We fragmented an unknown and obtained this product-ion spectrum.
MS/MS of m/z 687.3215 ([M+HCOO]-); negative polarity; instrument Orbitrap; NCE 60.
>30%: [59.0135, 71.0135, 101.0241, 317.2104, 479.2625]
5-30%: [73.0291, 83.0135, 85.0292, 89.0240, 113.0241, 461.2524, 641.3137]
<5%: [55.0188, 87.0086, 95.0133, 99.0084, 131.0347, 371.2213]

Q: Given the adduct [M+HCOO]-, what is the neutral mass? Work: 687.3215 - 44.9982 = 642.3233 Da.
We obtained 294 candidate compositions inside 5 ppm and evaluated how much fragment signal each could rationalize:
C29H50N6O6S2 0.0 ppm, 100%
C21H43F5N10O7 -0.5 ppm, 100%
C34H44F2N4O6 +0.6 ppm, 100%
C32H50O13 -2.9 ppm, 100%
Candidate C32H50O13 preferred (-2.9 ppm, RDBE 8); candidates such as C29H50N6O6S2 achieve the same coverage only with more heteroatom kinds.
Top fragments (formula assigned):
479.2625 C26H39O8-, loss of C7H12O7
317.2104 C20H29O3-, loss of C13H22O12
113.0241 C5H5O3-, loss of C28H46O12; hexuronic-acid or hexose ring fragment
101.0241 C4H5O3-, loss of C29H46O12
85.0292 C4H5O2-, loss of C29H46O13
71.0135 C3H3O2-, loss of C30H48O13
59.0135 C2H3O2-, loss of C31H48O13; acetate or sugar cross-ring ion
Portions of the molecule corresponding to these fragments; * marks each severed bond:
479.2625 *OC1C(OC23CCC4C(CCC5C(C)(C(=O)O)CCCC45C)(CC2=C)C3)OC(CO)C(O)C1O
317.2104 *OC12CCC3C(CCC4C(C)(C(=O)O)CCCC34C)(CC1=C)C2
85.0292 *CC(*)(C)C(=O)O
71.0135 *C(*)(C)C(=O)O
Answer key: Steviolbioside (C32H50O13); SMILES C=C1CC23CCC4C(C)(C(=O)O)CCCC4(C)C2CCC1(OC1OC(CO)C(O)C(O)C1OC1OC(CO)C(O)C(O)C1O)C3
Name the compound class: Prenol lipids / Terpene glycosides
Where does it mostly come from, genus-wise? Stevia
